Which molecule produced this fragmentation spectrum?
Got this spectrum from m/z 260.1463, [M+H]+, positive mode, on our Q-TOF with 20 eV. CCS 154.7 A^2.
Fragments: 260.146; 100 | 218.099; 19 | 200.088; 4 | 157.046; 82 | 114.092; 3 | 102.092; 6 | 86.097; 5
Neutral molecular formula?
C13H19F2NO2
What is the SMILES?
CC(C)N(CCO)Cc1cccc(OC(F)F)c1
